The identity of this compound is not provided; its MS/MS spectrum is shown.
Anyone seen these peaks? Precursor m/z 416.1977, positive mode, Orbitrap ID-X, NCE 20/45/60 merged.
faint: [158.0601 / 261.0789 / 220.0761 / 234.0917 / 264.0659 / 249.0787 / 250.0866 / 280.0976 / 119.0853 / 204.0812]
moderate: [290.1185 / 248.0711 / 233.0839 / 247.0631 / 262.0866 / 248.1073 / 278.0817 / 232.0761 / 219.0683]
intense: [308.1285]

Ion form [M+H]+; neutral M computed as 416.1977 - 1.0073 = 415.1904.
Of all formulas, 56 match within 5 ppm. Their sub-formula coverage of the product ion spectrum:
C13H28F2N7O4P -1.0 ppm, 81%
C16H27FN7O3P +1.7 ppm, 78%
C25H25N3O3 +2.0 ppm, 100%
C15H23F2N9O3 +3.0 ppm, 90%
Looks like C25H25N3O3 is the answer: fragments fit, +2.0 ppm, RDBE 15.
Proposed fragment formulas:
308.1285 C19H18NO3+, loss of C6H8N2
290.1185 C19H16NO2+, loss of C6H10N2O
262.0866 C17H12NO2+, loss of C8H14N2O
248.0711 C16H10NO2+, loss of C9H16N2O
233.0839 C16H11NO+, loss of C9H15N2O2
Structural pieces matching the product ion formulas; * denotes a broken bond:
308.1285 *C(c1ccc(OC)c(OCC)c1)c1ccc2cccnc2c1O
290.1185 *c1c(C(*)c2ccc(OC)c(OCC)c2)ccc2cccnc12
262.0866 *c1cc(C(*)c2ccc3cccnc3c2O)ccc1OC
Our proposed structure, CCOc1cc(C(Nc2cc(C)ccn2)c2ccc3cccnc3c2O)ccc1OC, matches the formula C25H25N3O3.
